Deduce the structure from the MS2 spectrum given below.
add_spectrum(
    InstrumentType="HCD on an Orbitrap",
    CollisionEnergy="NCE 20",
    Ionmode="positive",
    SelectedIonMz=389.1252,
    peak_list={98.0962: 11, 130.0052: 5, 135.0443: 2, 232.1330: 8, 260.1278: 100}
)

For [M+H]+ the neutral molecule weighs 389.1252 - 1.0073 = 388.1179.
Filtering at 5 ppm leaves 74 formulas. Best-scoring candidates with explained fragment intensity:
C15H22Cl2N6O2 -0.5 ppm, 100%
C18H17FN4O5 -1.0 ppm, 100%
C9H19F3N10S2 -2.2 ppm, 100%
C20H21ClN2O4 -2.7 ppm, 100%
Fragment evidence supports C20H21ClN2O4 and C15H22Cl2N6O2 equally; accepted formula C20H21ClN2O4 at -2.7 ppm with RDBE 11.
Diagnostic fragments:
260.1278 C15H18NO3+, loss of C5H4ClNO
232.1330 C14H18NO2+, loss of C6H4ClNO2
130.0052 C5H5ClNO+, loss of C15H17NO3
98.0962 C6H12N+, loss of C14H10ClNO4
Output: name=3-chloro-4-{[1-(2,3-dihydro-1,4-benzodioxine-2-carbonyl)piperidin-4-yl]methoxy}pyridine; formula=C20H21ClN2O4; smiles=O1c2ccccc2OCC1C(=O)N1CCC(COc2ccncc2Cl)CC1
